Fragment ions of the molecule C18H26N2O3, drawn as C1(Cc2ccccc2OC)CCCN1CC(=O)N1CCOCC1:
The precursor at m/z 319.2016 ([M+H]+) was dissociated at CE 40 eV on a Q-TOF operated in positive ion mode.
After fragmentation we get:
70.066 36
82.066 23
91.055 145
93.070 42
100.076 87
121.065 540
135.081 50
159.081 35
161.097 35
175.112 41
187.112 21
204.139 999
CCS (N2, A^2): 173.3
